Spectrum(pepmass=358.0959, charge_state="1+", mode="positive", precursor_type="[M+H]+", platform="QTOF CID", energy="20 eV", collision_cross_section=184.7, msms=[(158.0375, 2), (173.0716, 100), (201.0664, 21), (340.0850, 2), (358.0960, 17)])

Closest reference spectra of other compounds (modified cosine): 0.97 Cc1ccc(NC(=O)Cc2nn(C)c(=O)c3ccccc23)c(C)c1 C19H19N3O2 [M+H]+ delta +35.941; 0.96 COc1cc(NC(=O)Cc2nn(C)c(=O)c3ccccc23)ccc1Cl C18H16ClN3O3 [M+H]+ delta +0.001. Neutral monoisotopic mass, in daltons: 357.0880. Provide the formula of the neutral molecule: C18H16ClN3O3. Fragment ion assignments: 201.0664 C11H9N2O2+; 173.0716 C10H9N2O+. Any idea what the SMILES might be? COc1ccc(NC(=O)Cc2nn(C)c(=O)c3ccccc23)cc1Cl. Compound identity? N-(3-chloro-4-methoxyphenyl)-2-(3-methyl-4-oxo-3,4-dihydrophthalazin-1-yl)acetamide.
